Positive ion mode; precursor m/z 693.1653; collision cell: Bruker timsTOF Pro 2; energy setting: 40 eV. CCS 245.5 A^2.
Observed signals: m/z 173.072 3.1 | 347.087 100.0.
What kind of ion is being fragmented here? [2M+H]+
Give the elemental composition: C17H15FN2O3S
What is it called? 4-fluoro-2-methyl-N-[(2-oxo-1,2-dihydroquinolin-4-yl)methyl]benzene-1-sulfonamide
Q: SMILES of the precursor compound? Cc1cc(F)ccc1S(=O)(=O)NCc1cc(=O)[nH]c2ccccc12
